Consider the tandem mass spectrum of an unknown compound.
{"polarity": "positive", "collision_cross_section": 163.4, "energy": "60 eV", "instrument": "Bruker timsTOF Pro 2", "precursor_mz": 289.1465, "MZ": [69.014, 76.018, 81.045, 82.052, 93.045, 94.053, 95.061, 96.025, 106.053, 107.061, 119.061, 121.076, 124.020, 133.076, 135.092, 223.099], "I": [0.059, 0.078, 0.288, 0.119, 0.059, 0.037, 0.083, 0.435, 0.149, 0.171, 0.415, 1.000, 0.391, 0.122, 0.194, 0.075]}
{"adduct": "[M+H]+", "formula": "C15H17FN4O", "smiles": "CN(CC1CCn2ccnc2C1)C(=O)c1ccncc1F"}
